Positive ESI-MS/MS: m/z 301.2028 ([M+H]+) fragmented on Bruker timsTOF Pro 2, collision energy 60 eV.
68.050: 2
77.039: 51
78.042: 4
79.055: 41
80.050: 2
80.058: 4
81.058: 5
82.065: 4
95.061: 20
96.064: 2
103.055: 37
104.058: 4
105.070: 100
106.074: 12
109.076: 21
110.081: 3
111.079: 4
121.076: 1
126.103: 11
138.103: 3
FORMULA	C17H24N4O
DIAGNOSTIC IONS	77.039 = phenyl
SMILES	Cc1nn(C)c(C)c1NC(=O)CN(C)C(C)c1ccccc1
